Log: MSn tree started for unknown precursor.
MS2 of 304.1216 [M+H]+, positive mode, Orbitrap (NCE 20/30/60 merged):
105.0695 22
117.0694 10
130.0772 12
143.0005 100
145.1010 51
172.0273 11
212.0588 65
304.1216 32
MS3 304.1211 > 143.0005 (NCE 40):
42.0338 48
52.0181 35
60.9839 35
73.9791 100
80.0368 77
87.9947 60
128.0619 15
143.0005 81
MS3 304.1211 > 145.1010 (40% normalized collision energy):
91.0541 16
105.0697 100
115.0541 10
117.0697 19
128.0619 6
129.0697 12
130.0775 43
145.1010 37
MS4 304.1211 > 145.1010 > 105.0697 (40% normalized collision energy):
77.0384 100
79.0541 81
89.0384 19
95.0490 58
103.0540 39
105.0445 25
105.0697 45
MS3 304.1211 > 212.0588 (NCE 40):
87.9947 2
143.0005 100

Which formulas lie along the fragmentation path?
C16H19ClN3O+ -(C11H15N)-> C5H4ClN2O+
C16H19ClN3O+ -(C5H6ClN3O)-> C11H13+ -(C3H4)-> C8H9+
C16H19ClN3O+ -(C7H8)-> C9H11ClN3O+
Provide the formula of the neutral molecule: C16H18ClN3O. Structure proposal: c1ccc(C2CCCN2C(=O)c2c(Cl)cnn2C)c(C)c1. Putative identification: 4-CHLORO-1-METHYL-5-[2-(2-METHYLPHENYL)PYRROLIDINE-1-CARBONYL]-1H-PYRAZOLE.
